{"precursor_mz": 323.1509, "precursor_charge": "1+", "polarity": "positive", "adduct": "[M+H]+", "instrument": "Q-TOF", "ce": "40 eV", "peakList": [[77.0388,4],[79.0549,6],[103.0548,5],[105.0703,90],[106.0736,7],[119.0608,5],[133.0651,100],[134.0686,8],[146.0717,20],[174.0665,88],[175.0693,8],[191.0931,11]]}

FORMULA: C18H18N4O2
FRAGMENTS: 191.0931 C9H11N4O+, 174.0665 C9H8N3O+, 146.0717 C8H8N3+, 133.0651 C9H9O+, 105.0703 C8H9+
SMILES: Cc1cc2ncc(C(=O)NC3CCOc4ccccc43)c(C)n2n1
